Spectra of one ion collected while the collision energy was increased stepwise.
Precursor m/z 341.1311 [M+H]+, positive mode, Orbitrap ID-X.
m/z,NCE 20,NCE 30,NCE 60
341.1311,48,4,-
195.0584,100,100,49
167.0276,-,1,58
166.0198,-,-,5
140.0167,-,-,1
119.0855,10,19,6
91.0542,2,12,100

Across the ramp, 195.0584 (C9H11N2OS+) is the base peak at the low end and 91.0542 (C7H7+) at the high end.
- Which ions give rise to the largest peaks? 195.0584 C9H11N2OS+; 167.0276 C7H7N2OS+; 119.0855 C9H11+; 91.0542 C7H7+
- Anyone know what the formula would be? C19H20N2O2S
- Please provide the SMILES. CCOc1ccc2nc(NC(=O)C(CC)c3ccccc3)sc2c1
